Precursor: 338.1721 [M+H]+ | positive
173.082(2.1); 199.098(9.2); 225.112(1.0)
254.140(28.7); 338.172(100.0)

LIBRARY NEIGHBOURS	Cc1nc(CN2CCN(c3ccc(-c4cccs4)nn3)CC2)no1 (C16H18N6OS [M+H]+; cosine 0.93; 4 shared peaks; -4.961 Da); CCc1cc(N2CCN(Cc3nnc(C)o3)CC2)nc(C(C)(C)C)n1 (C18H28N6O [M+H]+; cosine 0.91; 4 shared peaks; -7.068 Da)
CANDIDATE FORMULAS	C17H27N3S2 (+0.5 ppm), C17H19N7O (-0.8 ppm), C19H22F3NO (-1.6 ppm), C14H25F2N3O2S (+3.8 ppm), C14H20FN7O2 (-4.2 ppm); 18 CHNOPSFCl formulas within 5 ppm
FORMULA	C17H19N7O
SMILES	Cc1noc(CN2CCN(c3ccc(-c4ccccn4)nn3)CC2)n1
INSTRUMENT	Orbitrap ID-X
COLLISION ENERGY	20% (normalized)
